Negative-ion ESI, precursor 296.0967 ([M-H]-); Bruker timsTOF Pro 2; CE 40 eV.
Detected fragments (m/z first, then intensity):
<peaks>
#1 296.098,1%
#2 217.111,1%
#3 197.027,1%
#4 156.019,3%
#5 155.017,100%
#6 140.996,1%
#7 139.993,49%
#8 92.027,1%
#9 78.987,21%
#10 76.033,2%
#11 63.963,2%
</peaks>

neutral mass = 297.1035
precursor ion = C14H18NO4S-
formula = C14H19NO4S
rdbe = 6
smiles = CC1(C)OCCC1NC(=O)c1ccc(S(C)(=O)=O)cc1
